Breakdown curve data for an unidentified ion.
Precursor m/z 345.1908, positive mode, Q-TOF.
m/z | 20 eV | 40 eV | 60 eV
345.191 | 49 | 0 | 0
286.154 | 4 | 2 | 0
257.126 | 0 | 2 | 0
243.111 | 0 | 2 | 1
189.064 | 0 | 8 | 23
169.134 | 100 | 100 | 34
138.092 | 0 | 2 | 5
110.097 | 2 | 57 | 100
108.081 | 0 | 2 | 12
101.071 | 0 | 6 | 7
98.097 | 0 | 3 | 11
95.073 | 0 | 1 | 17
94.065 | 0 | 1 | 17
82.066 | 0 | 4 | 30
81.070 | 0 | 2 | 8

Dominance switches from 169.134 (C9H17N2O+) to 110.097 (C7H12N+) across the collision energy range.
{"adduct": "[M+H]+", "fragments": "189.064 C8H8F3N2+; 169.134 C9H17N2O+; 110.097 C7H12N+; 108.081 C7H10N+; 98.097 C6H12N+; 94.065 C6H8N+; 82.066 C5H8N+", "formula": "C16H23F3N4O", "smiles": "CNC(=O)CN1CCC(CN(C)c2cc(C(F)(F)F)ccn2)CC1"}
